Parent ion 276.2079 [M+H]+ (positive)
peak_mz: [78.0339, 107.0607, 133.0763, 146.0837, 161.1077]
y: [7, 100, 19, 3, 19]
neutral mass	275.1998
formula	C16H25N3O
precursor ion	C16H26N3O+
fragments	161.1077 C10H13N2+; 133.0763 C8H9N2+; 107.0607 C6H7N2+; 78.0339 C5H4N+
smiles	OC1CCCCC1NC1CCN(c2ccccn2)CC1
instrument	Bruker timsTOF Pro 2
collision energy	40 eV
ccs	162.9
